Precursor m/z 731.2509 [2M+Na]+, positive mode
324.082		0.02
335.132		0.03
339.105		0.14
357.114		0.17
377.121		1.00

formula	C16H17F3N4O2
instrument	Bruker timsTOF Pro 2
collision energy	60 eV
ccs	269.5
